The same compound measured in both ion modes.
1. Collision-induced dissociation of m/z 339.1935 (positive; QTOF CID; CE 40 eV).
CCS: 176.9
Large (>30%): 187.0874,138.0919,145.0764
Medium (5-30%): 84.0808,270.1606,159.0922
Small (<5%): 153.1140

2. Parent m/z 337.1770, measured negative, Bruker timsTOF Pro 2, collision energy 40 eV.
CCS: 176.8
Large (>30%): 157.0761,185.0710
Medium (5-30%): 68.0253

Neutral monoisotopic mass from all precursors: 338.1862 from 339.1935 as [M+H]+, 338.1843 from 337.1770 as [M-H]-.
- MolecularFormula: C18H22N6O
- Which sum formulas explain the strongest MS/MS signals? from the [M-H]- precursor, 185.0710 C11H9N2O-; 157.0761 C10H9N2-; 68.0253 C2H2N3-
- Structure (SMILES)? Cc1cccc2[nH]c(CCC(=O)N3CCCC3Cn3cncn3)nc12
